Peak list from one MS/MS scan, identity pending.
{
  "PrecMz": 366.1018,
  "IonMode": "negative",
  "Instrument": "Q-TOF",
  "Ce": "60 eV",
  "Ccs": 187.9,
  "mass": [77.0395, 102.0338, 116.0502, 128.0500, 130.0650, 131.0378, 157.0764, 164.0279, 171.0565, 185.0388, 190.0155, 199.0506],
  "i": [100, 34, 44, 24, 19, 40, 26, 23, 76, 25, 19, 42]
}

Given [M-H]-, one obtains M = 366.1018 + 1.0073 = 367.1091 Da.
formula_candidates=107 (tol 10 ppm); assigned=C20H18ClN3O2; error=+0.9 ppm; rdbe=13
Fragments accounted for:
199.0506 C11H7N2O2-, loss of C9H10ClN
171.0565 C10H7N2O-, loss of C10H10ClNO
116.0502 C8H6N-, loss of C12H11ClN2O2
102.0338 C7H4N-, loss of C13H13ClN2O2
77.0395 C6H5-, loss of C14H12ClN3O2
Product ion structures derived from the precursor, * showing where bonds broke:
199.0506 *C(=O)Nc1c(C)noc1-c1ccccc1
171.0565 *Nc1c(C)noc1-c1ccccc1
77.0395 *c1ccccc1
The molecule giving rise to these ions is Cc1noc(-c2ccccc2)c1NC(=O)N1CCc2c(Cl)cccc2C1 (C20H18ClN3O2).
